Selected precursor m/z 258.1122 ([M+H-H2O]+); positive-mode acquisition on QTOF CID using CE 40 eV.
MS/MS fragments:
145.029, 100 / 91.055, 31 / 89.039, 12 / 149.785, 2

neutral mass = 275.1158
candidate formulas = C15H17NO4 (-1.0 ppm), C10H20F3NO2S (-4.3 ppm), C8H14FN7O3 (+4.6 ppm), C7H18FN3O7 (+9.5 ppm); 20 CHNOPSFCl formulas within 10 ppm
formula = C15H17NO4
precursor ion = C15H16NO3+
groups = carboxylic acid, amide, methoxy, benzene ring
smiles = COc1ccc(CNC(=O)C2CC=CC2)cc1C(=O)O
